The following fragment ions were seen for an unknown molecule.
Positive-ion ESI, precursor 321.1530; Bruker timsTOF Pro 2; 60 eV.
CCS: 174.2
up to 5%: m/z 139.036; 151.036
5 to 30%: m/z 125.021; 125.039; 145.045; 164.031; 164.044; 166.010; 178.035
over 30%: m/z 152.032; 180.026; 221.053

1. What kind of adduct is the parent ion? [M+H]+
2. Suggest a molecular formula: C16H18F2N4O
3. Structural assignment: CN(C(=O)c1cn(C)nc1-c1ccc(F)cc1F)C1CCNC1
4. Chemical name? 3-(2,4-difluorophenyl)-N,1-dimethyl-N-(pyrrolidin-3-yl)-1H-pyrazole-4-carboxamide
